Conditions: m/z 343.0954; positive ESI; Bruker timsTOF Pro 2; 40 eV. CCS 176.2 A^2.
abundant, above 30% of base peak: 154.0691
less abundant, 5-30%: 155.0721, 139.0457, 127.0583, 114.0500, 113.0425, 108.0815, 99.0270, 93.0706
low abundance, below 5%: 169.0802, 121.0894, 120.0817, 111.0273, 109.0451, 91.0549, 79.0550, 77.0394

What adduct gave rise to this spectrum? [M+H]+. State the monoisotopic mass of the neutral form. 342.0872. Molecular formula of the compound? C15H19FN2O2S2. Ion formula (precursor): C15H20FN2O2S2+. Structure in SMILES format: Cc1cccc(F)c1S(=O)(=O)NCc1nc(C(C)(C)C)cs1.
